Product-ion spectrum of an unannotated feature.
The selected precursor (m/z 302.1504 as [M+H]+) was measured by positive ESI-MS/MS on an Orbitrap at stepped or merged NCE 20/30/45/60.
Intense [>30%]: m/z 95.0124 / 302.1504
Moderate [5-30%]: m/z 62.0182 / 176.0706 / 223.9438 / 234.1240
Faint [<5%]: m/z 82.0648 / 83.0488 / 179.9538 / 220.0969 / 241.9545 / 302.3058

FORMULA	C16H19N3O3
SMILES	N1(C(=O)c2ccco2)CCC(Cc2nc(C3CC3)no2)CC1
